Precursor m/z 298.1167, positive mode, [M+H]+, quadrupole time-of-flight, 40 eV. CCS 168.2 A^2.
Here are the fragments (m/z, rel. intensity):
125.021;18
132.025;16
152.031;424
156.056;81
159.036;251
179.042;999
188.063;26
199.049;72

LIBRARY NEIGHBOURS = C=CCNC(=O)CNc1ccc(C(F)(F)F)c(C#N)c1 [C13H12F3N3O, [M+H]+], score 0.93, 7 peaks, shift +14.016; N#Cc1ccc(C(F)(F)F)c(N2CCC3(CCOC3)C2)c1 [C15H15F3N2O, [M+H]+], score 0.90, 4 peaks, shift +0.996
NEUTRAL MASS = 297.1089
FORMULA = C14H14F3N3O
PRECURSOR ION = C14H15F3N3O+
FRAGMENTS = 199.049 C9H6F3N2+
RDBE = 8
SMILES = N#Cc1cc(NCC(=O)NCC2CC2)ccc1C(F)(F)F
